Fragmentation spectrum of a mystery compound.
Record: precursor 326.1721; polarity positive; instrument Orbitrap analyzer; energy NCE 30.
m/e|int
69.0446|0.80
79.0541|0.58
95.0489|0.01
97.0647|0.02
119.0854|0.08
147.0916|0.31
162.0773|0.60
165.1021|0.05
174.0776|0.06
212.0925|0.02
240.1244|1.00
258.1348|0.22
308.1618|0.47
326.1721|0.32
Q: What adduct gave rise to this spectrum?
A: [M+H]+
Q: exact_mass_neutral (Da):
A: 325.1651
Q: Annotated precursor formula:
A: C16H20N7O+
Q: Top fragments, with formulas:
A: 240.1244 C13H14N5+; 162.0773 C7H8N5+; 69.0446 C3H5N2+
Q: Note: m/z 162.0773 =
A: C7H8N5+
Q: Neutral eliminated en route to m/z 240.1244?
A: C3H6N2O
Q: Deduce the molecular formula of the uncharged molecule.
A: C16H19N7O
Q: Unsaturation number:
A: 11
Q: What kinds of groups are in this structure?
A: alcohol; imidazole; pyrazole; pyrimidine
Q: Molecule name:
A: rac-(1R,2R)-2-{[4-(1H-imidazol-1-yl)pyrimidin-2-yl]amino}-4-[(1H-pyrazol-1-yl)methyl]cyclopentan-1-ol
Q: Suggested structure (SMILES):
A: OC1CC(Cn2cccn2)CC1Nc1nccc(-n2ccnc2)n1
